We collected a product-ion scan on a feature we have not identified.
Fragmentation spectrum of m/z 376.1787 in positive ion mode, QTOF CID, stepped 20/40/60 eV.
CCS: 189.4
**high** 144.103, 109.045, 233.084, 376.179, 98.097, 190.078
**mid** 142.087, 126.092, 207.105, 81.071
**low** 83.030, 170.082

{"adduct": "[M+H]+", "formula": "C18H22FN5O3", "smiles": "CC1CC(C(=O)O)CN(C(=O)NCc2ncn(Cc3cccc(F)c3)n2)C1"}
